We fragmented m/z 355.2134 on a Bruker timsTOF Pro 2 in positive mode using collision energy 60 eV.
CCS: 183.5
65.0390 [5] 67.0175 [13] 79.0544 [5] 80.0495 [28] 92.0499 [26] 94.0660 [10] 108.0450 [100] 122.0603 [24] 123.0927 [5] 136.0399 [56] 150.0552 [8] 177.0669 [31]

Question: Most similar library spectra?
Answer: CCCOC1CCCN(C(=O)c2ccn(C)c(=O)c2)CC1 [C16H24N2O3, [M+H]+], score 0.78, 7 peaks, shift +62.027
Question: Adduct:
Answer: [M+H]+
Question: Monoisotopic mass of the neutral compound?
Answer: 354.2056
Question: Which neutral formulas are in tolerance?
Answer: C15H29F3N4S (-1.1 ppm), C20H26N4O2 (+1.5 ppm), C19H31ClN2O2 (-3.6 ppm), C17H36ClO3P (-8.3 ppm); 41 CHNOPSFCl formulas within 10 ppm
Question: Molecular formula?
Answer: C20H26N4O2
Question: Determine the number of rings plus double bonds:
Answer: 10
Question: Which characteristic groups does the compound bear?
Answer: amide, tertiary amine, pyridine
Question: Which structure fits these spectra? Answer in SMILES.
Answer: C1CC(N(C)Cc2ccccn2)CCN(C(=O)c2cc(C)nc(O)c2)C1
Question: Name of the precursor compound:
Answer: 6-methyl-4-(4-{methyl[(pyridin-2-yl)methyl]amino}azepane-1-carbonyl)pyridin-2-ol
